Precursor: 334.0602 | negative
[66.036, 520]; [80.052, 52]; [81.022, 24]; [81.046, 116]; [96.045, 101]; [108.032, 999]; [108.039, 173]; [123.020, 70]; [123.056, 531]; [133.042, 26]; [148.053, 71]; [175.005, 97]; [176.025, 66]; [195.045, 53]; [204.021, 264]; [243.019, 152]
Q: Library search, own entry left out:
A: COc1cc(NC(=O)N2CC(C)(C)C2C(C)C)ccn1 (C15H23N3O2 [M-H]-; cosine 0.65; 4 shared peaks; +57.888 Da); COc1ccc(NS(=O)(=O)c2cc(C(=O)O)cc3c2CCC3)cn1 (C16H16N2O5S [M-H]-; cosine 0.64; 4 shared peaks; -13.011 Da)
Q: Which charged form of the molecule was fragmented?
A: [M-H]-
Q: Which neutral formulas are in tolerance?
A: C15H14ClN3O4 (+0.6 ppm), C8H20Cl2N5O3P (-1.8 ppm), C16H9F4N3O (-2.1 ppm), C10H14ClF4N3O3 (+4.5 ppm), C8H16F3N5O2S2 (-6.8 ppm); 86 CHNOPSFCl formulas within 10 ppm
Q: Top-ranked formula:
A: C15H14ClN3O4
Q: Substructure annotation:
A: carboxylic acid, amide, benzene ring, aryl chloride
Q: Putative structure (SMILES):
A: O=C(c1ccc(=O)n(C)n1)N(CC(=O)O)Cc1ccc(Cl)cc1
Q: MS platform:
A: Bruker timsTOF Pro 2
Q: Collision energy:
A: 60 eV
Q: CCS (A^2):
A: 181.4
